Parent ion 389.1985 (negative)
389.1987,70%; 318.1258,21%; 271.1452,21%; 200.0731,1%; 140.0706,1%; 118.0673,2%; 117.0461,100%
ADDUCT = [M-H]-
CANDIDATE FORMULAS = C23H26N4O2 (+0.5 ppm), C13H24F2N10O2 (+1.5 ppm), C12H28F2N6O6 (+5.0 ppm), C21H36Cl2O2 (-8.9 ppm); 75 CHNOPSFCl formulas within 10 ppm
FORMULA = C23H26N4O2
PRECURSOR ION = C23H25N4O2-
SMILES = CC(C)N1CC(C(=O)NCc2ccc(Cn3cnc4ccccc43)cc2)CC1=O
INSTRUMENT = Bruker timsTOF Pro 2
COLLISION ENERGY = stepped 20/40/60 eV
CCS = 211.6
